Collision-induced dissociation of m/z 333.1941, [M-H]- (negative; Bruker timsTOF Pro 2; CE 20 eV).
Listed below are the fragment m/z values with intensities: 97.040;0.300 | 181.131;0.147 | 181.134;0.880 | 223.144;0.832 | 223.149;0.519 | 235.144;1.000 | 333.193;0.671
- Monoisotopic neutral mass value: 334.2005
- Ion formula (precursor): C17H25N4O3-
- Assign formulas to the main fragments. 235.144 C13H19N2O2-, 223.144 C12H19N2O2-, 181.134 C10H17N2O-
- What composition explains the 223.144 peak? C12H19N2O2-
- How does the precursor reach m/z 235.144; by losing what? C4H6N2O
- Which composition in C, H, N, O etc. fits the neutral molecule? C17H26N4O3
- how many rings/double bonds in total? 7
- Moieties: amide
- Any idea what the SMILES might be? Cc1noc(CCCC(=O)NC2(C(=O)NCC3CC3)CCCC2)n1
